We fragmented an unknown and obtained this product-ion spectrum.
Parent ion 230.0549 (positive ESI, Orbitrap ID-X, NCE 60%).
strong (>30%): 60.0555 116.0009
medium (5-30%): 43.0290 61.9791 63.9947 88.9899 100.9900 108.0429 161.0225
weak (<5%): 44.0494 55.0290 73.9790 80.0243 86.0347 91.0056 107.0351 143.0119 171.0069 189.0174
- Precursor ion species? [M+H]+
- From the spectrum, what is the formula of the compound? C6H8ClN7O
- What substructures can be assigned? guanidine, aryl chloride
- Predicted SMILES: NC(N)=NC(=O)c1nc(Cl)c(N)nc1N
- Proper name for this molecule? Amiloride
